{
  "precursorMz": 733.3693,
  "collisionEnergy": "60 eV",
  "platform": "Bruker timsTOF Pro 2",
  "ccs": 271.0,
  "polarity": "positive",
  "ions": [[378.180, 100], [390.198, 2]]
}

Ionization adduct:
[2M+Na]+
Computed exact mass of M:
355.1896
Anyone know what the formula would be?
C20H25N3O3
